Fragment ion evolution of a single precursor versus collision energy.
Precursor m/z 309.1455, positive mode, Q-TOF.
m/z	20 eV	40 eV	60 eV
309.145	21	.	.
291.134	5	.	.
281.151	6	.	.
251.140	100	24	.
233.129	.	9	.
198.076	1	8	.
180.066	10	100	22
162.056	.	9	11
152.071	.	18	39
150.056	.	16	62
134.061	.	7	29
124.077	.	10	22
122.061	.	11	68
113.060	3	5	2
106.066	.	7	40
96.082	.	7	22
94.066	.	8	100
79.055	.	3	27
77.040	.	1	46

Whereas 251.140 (C13H19N2O3+) is the most intense fragment under gentle conditions, 94.066 (C6H8N+) prevails under harsh ones.
Precursor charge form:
[M+H]+
Give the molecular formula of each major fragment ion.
251.140 C13H19N2O3+; 180.066 C9H10NO3+; 162.056 C9H8NO2+; 152.071 C8H10NO2+; 150.056 C8H8NO2+; 134.061 C8H8NO+; 124.077 C7H10NO+; 122.061 C7H8NO+
What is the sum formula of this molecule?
C15H20N2O5
Best-matching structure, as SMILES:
CC1(C)COC(=O)C1NC(=O)c1coc(C2CCOCC2)n1
